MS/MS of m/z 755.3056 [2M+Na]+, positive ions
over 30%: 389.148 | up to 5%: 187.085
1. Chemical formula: C21H22N2O4
2. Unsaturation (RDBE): 12
3. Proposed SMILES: CC(=O)N(C)c1cccc(NC(=O)CC2(C(=O)O)Cc3ccccc3C2)c1
4. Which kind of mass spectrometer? Bruker timsTOF Pro 2
5. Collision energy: 40 eV
6. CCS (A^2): 269.7
